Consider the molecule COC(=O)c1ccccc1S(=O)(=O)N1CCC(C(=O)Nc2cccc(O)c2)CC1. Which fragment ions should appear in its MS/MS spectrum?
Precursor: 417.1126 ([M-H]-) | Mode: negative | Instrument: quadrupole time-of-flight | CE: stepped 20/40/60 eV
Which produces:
[92.0510,36]; [122.0615,59]; [141.0019,55]; [156.0126,180]; [181.9920,999]; [199.0067,66]; [373.1234,143]; [417.1134,468].
Ion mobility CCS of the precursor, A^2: 195.4
